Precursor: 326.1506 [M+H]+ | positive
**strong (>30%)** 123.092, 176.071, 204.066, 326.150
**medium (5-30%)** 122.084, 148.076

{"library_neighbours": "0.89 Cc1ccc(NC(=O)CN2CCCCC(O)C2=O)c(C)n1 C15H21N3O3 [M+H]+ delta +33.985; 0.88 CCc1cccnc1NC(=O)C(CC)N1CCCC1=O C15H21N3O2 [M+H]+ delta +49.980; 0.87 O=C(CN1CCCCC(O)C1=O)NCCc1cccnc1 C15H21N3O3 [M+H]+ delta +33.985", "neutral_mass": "325.1426", "formula": "C18H19N3O3", "precursor_ion": "C18H20N3O3+", "rdbe": "11", "smiles": "CC1Oc2ccccc2N(CC(=O)N(C)Cc2ccncc2)C1=O", "instrument": "Bruker timsTOF Pro 2", "collision_energy": "20 eV", "ccs": "177.4"}
